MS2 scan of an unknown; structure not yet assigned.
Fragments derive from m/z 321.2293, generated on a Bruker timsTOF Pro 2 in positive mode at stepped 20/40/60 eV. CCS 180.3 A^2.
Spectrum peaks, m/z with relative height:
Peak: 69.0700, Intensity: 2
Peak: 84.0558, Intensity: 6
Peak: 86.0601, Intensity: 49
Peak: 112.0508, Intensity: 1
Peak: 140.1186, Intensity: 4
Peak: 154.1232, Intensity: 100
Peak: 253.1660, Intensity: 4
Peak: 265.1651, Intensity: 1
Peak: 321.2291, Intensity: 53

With [M+H]+ as the ion type, we get M = 321.2293 - 1.0073 = 320.2220.
Mass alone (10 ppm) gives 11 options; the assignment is C17H28N4O2, error +2.5 ppm, RDBE 6.
Key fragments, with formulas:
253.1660 C12H21N4O2+, loss of C5H8
154.1232 C9H16NO+, loss of C8H13N3O
140.1186 C7H14N3+, loss of C10H15NO2
86.0601 C4H8NO+, loss of C13H21N3O
84.0558 C3H6N3+, loss of C14H23NO2
These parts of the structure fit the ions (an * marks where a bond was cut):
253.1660 *N1CCOCC1C(=O)Nc1cnn(C(C)(C)C)c1
154.1232 *C1COCCN1C1CCCC1
140.1186 *Nc1cnn(C(C)(C)C)c1
86.0601 *C1COCCN1*
We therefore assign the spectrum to CC(C)(C)n1cc(NC(=O)C2COCCN2C2CCCC2)cn1, a compound of formula C17H28N4O2.
